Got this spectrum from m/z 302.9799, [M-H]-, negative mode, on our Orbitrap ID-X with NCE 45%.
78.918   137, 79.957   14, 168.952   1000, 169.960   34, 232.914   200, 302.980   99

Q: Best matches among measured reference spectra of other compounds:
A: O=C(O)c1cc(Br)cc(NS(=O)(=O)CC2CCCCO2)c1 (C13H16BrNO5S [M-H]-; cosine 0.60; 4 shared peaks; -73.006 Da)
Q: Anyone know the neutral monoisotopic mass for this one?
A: 303.9881
Q: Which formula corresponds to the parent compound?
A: C10H13BrN2O2S
Q: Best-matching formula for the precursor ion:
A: C10H12BrN2O2S-
Q: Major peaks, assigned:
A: 232.914 C6H4BrNO2S-; 168.952 C6H4BrN-; 78.918 Br-
Q: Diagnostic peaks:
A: 78.918 = bromide
Q: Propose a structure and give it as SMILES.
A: O=S(=O)(Nc1ccc(Br)cc1)N1CCCC1
